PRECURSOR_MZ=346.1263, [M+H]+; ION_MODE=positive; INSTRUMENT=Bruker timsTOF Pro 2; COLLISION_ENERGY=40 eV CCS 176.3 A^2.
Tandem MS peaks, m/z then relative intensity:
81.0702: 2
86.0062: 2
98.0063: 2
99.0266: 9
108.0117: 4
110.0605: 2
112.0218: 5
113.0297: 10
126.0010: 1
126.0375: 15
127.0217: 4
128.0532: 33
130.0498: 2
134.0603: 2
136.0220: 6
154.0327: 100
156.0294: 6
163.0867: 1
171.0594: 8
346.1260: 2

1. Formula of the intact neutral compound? C14H23N3O3S2
2. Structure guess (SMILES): CC(C)c1ncsc1C(=O)NC1CCCC1CNS(C)(=O)=O
